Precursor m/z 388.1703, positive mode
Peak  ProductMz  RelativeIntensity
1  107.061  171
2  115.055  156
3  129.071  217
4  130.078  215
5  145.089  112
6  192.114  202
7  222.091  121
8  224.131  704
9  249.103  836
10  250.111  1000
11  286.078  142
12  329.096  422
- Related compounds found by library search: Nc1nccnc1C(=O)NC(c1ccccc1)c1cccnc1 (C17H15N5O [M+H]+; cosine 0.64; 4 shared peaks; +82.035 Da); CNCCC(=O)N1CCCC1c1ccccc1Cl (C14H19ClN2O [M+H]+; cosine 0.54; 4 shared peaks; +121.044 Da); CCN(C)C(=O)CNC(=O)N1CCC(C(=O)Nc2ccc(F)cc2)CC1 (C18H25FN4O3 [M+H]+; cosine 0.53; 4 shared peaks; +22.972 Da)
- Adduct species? [M+H]+
- Determine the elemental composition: C20H25N3O3S
- SMILES: CCCNC(=O)c1ccc(N2CCc3ccc(S(C)(=O)=O)cc3CC2)nc1
- Which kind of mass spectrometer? Bruker timsTOF Pro 2
- CE: 60 eV
- CCS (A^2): 186.5
